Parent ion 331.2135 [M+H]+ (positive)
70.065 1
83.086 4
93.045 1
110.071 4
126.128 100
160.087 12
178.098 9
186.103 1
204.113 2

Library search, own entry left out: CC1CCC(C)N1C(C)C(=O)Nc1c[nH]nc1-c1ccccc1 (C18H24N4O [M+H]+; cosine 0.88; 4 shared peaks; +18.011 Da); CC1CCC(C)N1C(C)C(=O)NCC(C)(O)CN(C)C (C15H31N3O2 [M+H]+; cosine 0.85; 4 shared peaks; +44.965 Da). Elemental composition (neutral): C18H26N4O2. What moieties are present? amide, tertiary amine, pyridine, pyrrolidine. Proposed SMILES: CC1CCC(C)N1C(C)C(=O)Nc1ccc(NC(=O)C2CC2)nc1. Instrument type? Bruker timsTOF Pro 2. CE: 40 eV. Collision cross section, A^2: 189.8.
